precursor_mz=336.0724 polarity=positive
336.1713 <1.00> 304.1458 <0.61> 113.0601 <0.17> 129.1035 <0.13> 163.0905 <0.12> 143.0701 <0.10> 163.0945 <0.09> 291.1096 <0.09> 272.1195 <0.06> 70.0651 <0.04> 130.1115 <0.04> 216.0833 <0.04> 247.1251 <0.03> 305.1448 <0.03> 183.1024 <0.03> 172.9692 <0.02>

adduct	[M+H]+
formula	C13H15F2NO5S
fragments	113.0601 C6H9O2+; 70.0651 C4H8N+
name	2-[4-(2,5-difluorobenzenesulfonamido)oxan-4-yl]acetic acid
smiles	O=C(O)CC1(NS(=O)(=O)c2cc(F)ccc2F)CCOCC1
instrument	Bruker timsTOF Pro 2
collision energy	20 eV
